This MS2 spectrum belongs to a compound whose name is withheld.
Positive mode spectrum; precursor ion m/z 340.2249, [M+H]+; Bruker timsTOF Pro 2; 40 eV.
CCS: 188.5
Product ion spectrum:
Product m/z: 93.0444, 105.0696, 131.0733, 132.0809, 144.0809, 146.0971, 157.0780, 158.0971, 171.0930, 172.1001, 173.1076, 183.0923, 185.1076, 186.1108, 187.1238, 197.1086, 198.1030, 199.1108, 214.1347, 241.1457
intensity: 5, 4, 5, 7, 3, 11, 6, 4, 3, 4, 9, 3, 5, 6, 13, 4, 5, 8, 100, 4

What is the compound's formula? C18H25N7
Structure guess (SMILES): Cc1ccc(C)c(-n2ncc(NCc3nnnn3C(C)(C)C)c2C)c1
